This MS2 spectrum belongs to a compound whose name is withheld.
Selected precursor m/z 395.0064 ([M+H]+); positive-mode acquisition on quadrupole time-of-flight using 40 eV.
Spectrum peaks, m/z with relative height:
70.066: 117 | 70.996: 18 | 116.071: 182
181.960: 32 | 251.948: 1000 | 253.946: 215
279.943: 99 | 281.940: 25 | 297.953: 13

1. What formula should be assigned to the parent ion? C16H16BrN2O3S+
2. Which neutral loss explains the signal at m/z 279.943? C5H9NO2
3. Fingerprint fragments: 70.066 = pyrrolinium (proline/pyrrolidine immonium)
4. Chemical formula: C16H15BrN2O3S
5. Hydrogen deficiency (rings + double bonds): 10
6. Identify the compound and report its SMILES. C1CC(C(=O)O)N(C(=O)Cc2csc(-c3cccc(Br)c3)n2)C1
